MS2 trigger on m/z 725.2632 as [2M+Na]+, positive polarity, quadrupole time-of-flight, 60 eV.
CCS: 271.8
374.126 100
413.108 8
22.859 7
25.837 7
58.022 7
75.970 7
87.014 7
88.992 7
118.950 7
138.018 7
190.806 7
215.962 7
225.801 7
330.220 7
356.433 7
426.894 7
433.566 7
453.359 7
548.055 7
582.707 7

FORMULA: C23H17N3O
PRECURSOR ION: C46H34N6NaO2+
